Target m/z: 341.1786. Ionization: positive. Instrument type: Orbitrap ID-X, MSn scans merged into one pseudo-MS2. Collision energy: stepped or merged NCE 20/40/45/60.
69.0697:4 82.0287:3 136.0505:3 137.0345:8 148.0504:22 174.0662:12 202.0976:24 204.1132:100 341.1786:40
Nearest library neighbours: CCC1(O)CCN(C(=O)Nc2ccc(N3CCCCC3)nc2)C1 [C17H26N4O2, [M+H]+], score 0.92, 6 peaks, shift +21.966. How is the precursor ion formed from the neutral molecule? [M+H]+. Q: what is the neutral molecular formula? C16H22F2N4O2. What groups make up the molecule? urea; pyridine; piperidine. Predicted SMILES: O=C(Nc1ccc(N2CCCCC2)nc1)N1CCOCC(F)(F)C1.
